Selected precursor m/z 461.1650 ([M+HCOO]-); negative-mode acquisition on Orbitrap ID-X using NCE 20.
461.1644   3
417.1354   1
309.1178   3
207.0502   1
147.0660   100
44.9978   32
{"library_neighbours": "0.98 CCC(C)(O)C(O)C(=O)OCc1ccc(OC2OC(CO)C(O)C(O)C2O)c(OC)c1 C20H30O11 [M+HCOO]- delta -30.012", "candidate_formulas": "C23H26ClFN2O2 (+0.3 ppm), C14H27F6N2O3P (+1.1 ppm), C19H28O10 (-3.5 ppm), C21H31ClFO3P (-3.7 ppm); 74 CHNOPSFCl formulas within 5 ppm", "formula": "C19H28O10", "precursor_ion": "C20H29O12-", "fragments": "147.0660 C6H11O4-, 44.9978 CHO2-", "smiles": "CCC(C)(O)C(O)C(=O)OCc1ccc(OC2OC(CO)C(O)C(O)C2O)cc1"}
